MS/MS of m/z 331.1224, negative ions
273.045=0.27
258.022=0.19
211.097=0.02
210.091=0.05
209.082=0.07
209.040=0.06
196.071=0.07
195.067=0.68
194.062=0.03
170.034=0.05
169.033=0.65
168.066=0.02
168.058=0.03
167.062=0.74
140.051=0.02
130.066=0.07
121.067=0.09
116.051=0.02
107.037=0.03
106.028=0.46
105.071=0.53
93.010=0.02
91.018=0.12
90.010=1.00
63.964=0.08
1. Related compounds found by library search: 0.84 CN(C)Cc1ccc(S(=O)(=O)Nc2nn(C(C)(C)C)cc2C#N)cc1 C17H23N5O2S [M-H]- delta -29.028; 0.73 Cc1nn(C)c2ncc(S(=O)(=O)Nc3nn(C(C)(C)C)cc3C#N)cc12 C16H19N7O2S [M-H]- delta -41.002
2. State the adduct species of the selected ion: [M-H]-
3. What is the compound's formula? C16H20N4O2S
4. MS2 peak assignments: 273.045 C12H9N4O2S-, 258.022 C11H6N4O2S-, 169.033 C8H9O2S-, 105.071 C8H9-, 90.010 C4N3-
5. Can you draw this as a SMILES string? CCc1ccc(S(=O)(=O)Nc2nn(C(C)(C)C)cc2C#N)cc1
6. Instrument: Bruker timsTOF Pro 2
7. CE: 60 eV
8. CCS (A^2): 182.3
